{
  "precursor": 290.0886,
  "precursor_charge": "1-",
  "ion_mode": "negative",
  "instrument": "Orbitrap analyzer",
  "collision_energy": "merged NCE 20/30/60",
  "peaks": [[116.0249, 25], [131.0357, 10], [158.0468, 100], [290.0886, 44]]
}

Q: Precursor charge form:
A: [M-H]-
Q: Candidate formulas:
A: C14H20Cl2FN (+0.7 ppm), C12H21NO3S2 (-1.4 ppm), C8H18FNO9 (-2.3 ppm), C12H13N5O4 (-3.0 ppm); 16 CHNOPSFCl formulas within 5 ppm
Q: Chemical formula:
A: C12H13N5O4
Q: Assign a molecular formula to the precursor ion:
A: C12H12N5O4-
Q: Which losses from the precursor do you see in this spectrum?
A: C5H8O4 (an anhydropentose) to 158.0468
Q: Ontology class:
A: Nucleosides, nucleotides, and analogues / Pyrrolopyrimidine nucleosides and nucleotides
Q: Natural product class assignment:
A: Carbohydrates; Nucleosides
Q: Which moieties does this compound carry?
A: alcohol, nitrile, pyrimidine
Q: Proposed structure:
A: N#Cc1cn(C2OC(CO)C(O)C2O)c2ncnc(N)c12
Q: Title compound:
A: Toyocamycin
Q: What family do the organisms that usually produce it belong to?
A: Streptomycetaceae
